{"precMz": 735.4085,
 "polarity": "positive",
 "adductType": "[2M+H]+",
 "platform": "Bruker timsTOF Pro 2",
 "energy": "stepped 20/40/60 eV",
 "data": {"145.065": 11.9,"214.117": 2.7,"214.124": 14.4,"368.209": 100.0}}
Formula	C20H25N5O2
Smiles	CN(Cc1cc(=O)[nH]c(N)n1)C1CCN(C(=O)c2cccc3c2CCC3)C1
